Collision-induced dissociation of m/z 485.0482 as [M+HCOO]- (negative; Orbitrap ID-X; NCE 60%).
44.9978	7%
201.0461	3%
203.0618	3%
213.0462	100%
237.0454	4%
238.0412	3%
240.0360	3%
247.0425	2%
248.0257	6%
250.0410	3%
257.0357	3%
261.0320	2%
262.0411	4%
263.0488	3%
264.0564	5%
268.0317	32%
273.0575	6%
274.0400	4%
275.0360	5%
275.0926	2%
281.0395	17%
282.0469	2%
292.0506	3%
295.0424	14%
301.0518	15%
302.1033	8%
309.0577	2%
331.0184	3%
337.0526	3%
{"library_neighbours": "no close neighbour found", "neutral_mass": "440.0499", "formula": "C18H12ClF3N4O4", "fragments": "44.9978 CHO2-", "class": "Quinoline carboxylic acids", "groups": "carboxylic acid; alcohol; aniline nitrogen; benzene ring; pyridine; aryl fluoride; aryl chloride", "smiles": "Nc1nc(-n2cc(C(=O)O)c(=O)c3cc(F)c(N4CC(O)C4)c(Cl)c32)c(F)cc1F", "name": "Delafloxacin"}
